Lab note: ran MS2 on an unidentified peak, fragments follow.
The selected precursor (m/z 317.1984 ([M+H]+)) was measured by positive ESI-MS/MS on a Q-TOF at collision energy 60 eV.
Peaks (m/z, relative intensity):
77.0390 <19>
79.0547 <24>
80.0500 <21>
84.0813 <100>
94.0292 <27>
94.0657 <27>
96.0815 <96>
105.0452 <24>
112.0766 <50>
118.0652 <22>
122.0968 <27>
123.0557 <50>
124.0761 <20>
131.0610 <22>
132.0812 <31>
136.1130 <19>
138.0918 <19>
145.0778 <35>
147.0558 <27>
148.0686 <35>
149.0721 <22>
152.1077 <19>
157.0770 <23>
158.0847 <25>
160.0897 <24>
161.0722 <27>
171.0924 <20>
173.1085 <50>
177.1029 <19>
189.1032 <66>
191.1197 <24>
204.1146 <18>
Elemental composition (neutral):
C17H24N4O2
What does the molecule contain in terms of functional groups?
amide; lactam; pyridine; piperidine
Which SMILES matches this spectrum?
NC(=O)c1cc(N2CCC(CN3CCCCC3=O)CC2)ccn1
Which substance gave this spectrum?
4-{4-[(2-oxopiperidin-1-yl)methyl]piperidin-1-yl}pyridine-2-carboxamide
